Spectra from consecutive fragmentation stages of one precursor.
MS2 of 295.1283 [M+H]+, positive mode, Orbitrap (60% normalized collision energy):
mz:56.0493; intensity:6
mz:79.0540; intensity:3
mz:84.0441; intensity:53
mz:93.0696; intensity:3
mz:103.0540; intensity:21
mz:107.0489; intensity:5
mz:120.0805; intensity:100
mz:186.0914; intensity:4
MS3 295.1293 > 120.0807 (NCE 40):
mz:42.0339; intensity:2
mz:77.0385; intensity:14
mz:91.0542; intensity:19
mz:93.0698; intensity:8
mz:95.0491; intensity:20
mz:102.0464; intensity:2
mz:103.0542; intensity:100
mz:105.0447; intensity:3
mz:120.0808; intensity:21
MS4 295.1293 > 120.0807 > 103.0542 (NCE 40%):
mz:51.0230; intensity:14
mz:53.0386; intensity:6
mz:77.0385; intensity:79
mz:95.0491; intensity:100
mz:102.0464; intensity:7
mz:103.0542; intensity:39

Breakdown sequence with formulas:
C14H19N2O5+ -(C6H9NO5)-> C8H10N+ -(H3N)-> C8H7+
Formula: C14H18N2O5
Smiles: NC(CCC(=O)NC(Cc1ccccc1)C(=O)O)C(=O)O
Name: H-gamma-glu-phe-oh
